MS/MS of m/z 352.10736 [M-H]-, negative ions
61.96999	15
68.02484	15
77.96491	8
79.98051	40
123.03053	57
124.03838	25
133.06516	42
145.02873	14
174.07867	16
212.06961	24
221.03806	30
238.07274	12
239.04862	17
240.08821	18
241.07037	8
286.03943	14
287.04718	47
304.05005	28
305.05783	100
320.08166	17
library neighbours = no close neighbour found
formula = C14H19N5O4S
fragments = 305.05783 C14H13N2O4S-, 133.06516 C9H9O-, 123.03053 C4H3N4O-
smiles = COc1cc(C(C)C)c(Oc2cnc(N)nc2N)cc1S(N)(=O)=O
name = Gefapixant
instrument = Orbitrap ID-X
collision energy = NCE 60%
